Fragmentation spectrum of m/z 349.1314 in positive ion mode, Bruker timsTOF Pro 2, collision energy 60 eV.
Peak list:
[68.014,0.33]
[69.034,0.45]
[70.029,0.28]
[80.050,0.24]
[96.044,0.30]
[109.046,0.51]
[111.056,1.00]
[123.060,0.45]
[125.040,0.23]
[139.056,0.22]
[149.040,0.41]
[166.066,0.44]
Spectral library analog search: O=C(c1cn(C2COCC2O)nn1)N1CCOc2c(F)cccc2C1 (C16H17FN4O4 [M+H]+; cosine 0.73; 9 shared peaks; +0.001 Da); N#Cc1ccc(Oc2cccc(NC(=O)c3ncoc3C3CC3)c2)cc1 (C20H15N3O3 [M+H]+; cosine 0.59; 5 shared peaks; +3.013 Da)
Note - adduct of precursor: [M+H]+
Formulas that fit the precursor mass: C10H21N8O2PS (-1.3 ppm), C16H17FN4O4 (+2.1 ppm), C10H18FN8O3P (+5.1 ppm); 88 CHNOPSFCl formulas within 10 ppm
Formula: C16H17FN4O4
Annotated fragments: 123.060 C8H8F+, 109.046 C7H6F+, 69.034 C4H5O+
The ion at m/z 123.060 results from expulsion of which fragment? C8H10N4O4
Resolved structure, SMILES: O=C(c1cn(C2COCC2O)nn1)N1CCOc2cccc(F)c2C1
Title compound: (3S,4R)-4-[4-(6-fluoro-2,3,4,5-tetrahydro-1,4-benzoxazepine-4-carbonyl)-1H-1,2,3-triazol-1-yl]oxolan-3-ol
